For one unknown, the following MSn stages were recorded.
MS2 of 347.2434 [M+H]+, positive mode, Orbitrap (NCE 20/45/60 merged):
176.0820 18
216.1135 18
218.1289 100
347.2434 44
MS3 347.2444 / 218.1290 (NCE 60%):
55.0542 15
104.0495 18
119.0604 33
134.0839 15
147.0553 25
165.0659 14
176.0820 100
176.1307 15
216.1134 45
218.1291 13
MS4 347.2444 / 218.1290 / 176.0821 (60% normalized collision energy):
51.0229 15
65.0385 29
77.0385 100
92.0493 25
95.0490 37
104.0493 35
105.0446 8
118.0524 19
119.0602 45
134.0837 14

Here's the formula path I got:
C19H31N4O2+, minus C7H15NO gives C12H16N3O+, minus C3H6 gives C9H10N3O+
1. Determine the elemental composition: C19H30N4O2
2. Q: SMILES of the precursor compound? CCC1(C)CN(C(=O)NCc2cc(C)nc(N3CCCC3)c2)CCO1
